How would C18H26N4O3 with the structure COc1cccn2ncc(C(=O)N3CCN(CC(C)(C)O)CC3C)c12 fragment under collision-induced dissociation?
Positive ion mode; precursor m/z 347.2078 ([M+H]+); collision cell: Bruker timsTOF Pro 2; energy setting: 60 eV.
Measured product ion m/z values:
77.0272 (4), 92.0508 (2), 104.0380 (16), 120.0450 (3), 132.0328 (28), 160.0275 (100), 175.0512 (55)
Ion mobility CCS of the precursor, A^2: 184.6
